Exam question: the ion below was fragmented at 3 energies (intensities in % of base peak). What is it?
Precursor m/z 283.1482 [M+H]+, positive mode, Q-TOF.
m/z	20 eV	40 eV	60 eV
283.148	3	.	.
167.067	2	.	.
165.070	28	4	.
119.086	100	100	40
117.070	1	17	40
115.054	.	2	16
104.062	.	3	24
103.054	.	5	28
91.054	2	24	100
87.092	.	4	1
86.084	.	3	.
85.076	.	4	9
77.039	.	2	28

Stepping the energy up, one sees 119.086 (C9H11+) lose its lead to 91.054 (C7H7+).
{"fragments": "119.086 C9H11+, 117.070 C9H9+, 115.054 C9H7+, 104.062 C8H8+, 103.054 C8H7+, 91.054 C7H7+, 77.039 C6H5+", "formula": "C14H22N2O2S", "name": "1-methanesulfonyl-4-[1-(3-methylphenyl)ethyl]piperazine", "smiles": "Cc1cccc(C(C)N2CCN(S(C)(=O)=O)CC2)c1"}
